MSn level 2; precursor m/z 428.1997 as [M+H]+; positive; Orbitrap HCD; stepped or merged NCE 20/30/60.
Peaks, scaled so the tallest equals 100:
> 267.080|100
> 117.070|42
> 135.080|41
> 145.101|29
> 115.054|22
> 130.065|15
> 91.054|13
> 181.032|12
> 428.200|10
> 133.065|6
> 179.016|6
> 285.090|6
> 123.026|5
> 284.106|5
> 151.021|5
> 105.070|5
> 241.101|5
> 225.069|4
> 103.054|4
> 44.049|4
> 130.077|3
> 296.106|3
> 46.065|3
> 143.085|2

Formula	C23H29N3O3S
Smiles	O=S(=O)(c1cccc2c1CCN(C(=O)NCC1(Cc3ccccc3)CC1)C2)N(C)C
